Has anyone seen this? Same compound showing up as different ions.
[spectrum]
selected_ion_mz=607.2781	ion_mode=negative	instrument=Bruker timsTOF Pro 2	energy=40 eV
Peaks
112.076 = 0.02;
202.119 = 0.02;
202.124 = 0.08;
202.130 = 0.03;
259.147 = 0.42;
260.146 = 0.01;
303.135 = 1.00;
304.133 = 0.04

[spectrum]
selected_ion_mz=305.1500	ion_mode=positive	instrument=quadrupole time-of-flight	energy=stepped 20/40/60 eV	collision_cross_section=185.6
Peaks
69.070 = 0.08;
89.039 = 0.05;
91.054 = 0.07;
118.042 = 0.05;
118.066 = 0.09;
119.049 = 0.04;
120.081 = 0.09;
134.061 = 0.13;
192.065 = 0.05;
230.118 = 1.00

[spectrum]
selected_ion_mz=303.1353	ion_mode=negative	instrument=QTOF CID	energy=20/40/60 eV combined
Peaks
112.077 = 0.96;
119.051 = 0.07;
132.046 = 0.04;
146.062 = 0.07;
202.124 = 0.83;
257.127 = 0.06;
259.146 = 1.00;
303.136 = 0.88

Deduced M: 304.1427 from 607.2781 as [2M-H]-, 304.1427 from 305.1500 as [M+H]+, 304.1426 from 303.1353 as [M-H]-.
formula: C16H20N2O4
fragments: from the [M-H]- precursor, 259.146 C15H19N2O2-; 202.124 C13H16NO-; 146.062 C9H8NO-; 119.051 C8H7O-; 112.077 C6H10NO-
smiles: O=C(O)CNC(=O)c1ccc(CNC(=O)C2CCCC2)cc1
